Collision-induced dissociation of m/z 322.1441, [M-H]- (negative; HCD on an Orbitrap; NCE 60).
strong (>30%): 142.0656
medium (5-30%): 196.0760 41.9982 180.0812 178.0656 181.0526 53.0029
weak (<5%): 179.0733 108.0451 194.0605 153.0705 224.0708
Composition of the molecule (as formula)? C20H21NO3
Putative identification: N-(1-naphthyl)-2-oxo-1-oxaspiro[4.5]decane-4-carboxamide
Output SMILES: O=C1CC(C(=O)Nc2cccc3ccccc23)C2(CCCCC2)O1
